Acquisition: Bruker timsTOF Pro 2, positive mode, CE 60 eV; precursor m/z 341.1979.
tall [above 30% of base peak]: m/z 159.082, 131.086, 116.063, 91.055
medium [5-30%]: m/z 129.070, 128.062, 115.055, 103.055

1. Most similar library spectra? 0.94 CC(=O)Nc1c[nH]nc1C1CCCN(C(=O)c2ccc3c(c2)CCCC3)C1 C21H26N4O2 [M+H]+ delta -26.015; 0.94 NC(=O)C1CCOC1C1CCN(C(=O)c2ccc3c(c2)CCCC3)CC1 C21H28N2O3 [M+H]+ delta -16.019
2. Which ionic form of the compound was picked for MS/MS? [M+H]+
3. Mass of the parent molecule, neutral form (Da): 340.1899
4. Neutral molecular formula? C19H24N4O2
5. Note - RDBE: 10
6. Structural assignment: CCn1cnnc1C1CN(C(=O)c2ccc3c(c2)CCCC3)CCO1
